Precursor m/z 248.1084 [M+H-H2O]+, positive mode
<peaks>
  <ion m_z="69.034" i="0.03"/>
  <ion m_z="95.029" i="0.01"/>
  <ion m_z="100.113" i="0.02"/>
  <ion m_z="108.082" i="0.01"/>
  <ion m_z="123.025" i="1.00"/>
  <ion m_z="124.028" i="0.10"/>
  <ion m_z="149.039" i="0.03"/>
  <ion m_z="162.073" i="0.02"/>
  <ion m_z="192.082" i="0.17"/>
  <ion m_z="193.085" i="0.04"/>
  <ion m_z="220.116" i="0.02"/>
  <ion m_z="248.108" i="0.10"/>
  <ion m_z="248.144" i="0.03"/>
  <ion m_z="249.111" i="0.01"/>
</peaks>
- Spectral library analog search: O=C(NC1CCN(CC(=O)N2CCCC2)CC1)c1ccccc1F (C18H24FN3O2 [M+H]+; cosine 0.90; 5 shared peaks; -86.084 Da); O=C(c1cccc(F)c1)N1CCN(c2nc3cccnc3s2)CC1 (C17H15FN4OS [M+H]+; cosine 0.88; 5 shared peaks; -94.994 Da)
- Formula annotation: C14H16FNO3
- Peak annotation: 192.082 C11H11FNO+; 123.025 C7H4FO+; 69.034 C4H5O+
- How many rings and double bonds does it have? 7
- Connectivity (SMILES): CC(CN(C(=O)c1ccccc1F)C1CC1)C(=O)O
- Best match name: 3-[N-cyclopropyl-1-(2-fluorophenyl)formamido]-2-methylpropanoic acid
- MS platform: Bruker timsTOF Pro 2
- Energy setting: 20 eV
- CCS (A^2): 148.4
